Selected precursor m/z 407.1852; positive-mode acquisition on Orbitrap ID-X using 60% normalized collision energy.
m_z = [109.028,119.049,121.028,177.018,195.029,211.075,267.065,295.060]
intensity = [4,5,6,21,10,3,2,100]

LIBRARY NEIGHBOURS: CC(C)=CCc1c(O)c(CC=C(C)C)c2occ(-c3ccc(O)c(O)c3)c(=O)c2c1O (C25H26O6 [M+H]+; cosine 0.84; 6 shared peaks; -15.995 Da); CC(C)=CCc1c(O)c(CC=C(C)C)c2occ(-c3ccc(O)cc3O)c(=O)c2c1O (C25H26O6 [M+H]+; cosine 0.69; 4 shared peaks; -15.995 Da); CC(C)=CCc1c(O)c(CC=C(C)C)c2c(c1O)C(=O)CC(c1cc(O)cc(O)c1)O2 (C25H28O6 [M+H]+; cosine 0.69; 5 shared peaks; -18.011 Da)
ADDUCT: [M+H]+
FORMULA: C25H26O5
FRAGMENTS: 295.060 C17H11O5+
NP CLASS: Shikimates and Phenylpropanoids > Isoflavonoids > Isoflavones
SMILES: c1cc(O)ccc1-c1coc2c(CC=C(C)C)c(O)c(CC=C(C)C)c(O)c2c1=O
NAME: 6,8-diprenylgenistein
MAIN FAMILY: Fabaceae
